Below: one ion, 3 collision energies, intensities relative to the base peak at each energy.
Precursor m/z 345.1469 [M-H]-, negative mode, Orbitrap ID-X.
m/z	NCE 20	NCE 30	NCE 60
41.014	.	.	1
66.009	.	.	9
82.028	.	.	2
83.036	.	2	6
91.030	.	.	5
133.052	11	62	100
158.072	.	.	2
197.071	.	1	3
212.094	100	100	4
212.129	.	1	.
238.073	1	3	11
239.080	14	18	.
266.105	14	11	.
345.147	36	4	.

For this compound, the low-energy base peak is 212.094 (C11H10N5-) and the high-energy base peak is 133.052 (C6H5N4-).
Q: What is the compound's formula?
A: C19H18N6O
Q: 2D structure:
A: c1cccc(C)c1NC(=O)C1=C(C)Nc2ncnn2C1c1cccnc1
Q: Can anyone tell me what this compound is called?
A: 5-methyl-N-(2-methylphenyl)-7-(pyridin-3-yl)-4,7-dihydro[1,2,4]triazolo[1,5-a]pyrimidine-6-carboxamide
